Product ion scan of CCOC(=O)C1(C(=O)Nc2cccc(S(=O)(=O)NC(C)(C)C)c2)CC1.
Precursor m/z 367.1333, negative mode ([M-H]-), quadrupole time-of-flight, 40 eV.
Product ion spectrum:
strong (>30%): 253.0653
medium (5-30%): 173.0724 227.0862 189.1035 85.0299 197.0032
weak (<5%): 295.1128 133.0411
CCS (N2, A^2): 189.8
